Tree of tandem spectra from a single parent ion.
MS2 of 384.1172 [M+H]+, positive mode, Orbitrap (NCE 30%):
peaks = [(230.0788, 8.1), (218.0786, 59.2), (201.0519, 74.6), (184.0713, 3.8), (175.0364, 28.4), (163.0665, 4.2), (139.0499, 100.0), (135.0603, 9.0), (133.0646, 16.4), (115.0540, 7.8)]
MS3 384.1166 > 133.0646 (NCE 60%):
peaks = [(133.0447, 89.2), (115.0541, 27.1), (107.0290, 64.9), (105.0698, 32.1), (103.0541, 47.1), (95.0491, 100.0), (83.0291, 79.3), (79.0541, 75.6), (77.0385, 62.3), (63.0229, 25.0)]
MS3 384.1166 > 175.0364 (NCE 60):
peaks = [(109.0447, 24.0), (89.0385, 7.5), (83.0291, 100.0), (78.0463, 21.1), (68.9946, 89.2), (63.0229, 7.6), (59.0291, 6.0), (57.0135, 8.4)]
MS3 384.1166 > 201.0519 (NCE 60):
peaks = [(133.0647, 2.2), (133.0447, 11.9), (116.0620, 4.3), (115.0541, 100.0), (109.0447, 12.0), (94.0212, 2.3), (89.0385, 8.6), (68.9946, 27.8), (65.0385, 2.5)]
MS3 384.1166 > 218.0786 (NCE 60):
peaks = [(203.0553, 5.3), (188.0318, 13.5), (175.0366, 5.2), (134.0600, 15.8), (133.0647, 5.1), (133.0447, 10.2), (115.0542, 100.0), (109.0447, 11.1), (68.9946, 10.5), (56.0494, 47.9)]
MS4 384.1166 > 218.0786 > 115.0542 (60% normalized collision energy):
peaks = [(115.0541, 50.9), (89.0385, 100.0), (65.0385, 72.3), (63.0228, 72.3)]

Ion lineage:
C17H17F3N3O4+ -(C8H8F3N3O3)-> C9H9O+
C17H17F3N3O4+ -(C9H11N3O3)-> C8H6F3O+
C17H17F3N3O4+ -(C7H9N3O3)-> C10H8F3O+
C17H17F3N3O4+ -(C7H6N2O3)-> C10H11F3NO+ -(CH4F3NO)-> C9H7+
Which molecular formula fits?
C17H16F3N3O4
Structure, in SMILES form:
COC(=O)c1cnn(CC(=O)NC2(c3ccc(OC(F)(F)F)cc3)CC2)c1
